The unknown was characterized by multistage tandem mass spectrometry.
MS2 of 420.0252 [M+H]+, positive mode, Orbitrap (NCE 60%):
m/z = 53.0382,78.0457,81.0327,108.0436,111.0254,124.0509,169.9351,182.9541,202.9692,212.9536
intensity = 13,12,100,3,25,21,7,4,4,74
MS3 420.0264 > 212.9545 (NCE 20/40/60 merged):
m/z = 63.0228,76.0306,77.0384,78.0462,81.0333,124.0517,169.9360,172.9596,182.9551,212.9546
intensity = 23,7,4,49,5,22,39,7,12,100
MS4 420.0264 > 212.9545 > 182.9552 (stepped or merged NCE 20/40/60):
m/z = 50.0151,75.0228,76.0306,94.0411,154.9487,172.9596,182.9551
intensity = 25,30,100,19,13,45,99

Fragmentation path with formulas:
C19H19BrNO3S+ -(C11H13NOS)-> C8H6BrO2+
Question: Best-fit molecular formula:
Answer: C19H18BrNO3S
Question: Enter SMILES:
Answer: COc1ccc(Br)c(C(=O)N(CCc2cccs2)Cc2ccoc2)c1
